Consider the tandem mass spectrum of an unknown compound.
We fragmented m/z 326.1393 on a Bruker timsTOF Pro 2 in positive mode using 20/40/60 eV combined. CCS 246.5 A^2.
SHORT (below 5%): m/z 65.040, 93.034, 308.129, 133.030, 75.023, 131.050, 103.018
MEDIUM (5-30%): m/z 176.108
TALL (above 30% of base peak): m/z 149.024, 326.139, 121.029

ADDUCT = [M+H]+
NEUTRAL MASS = 325.1314
PRECURSOR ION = C19H20NO4+
FRAGMENTS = 176.108 C11H14NO+; 149.024 C8H5O3+; 121.029 C7H5O2+
FORMULA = C19H19NO4
RDBE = 11
GROUPS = carboxylic acid, amide, methoxy, benzene ring
SMILES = COc1cccc2c1CCN(C(=O)c1cccc(C(=O)O)c1)CC2
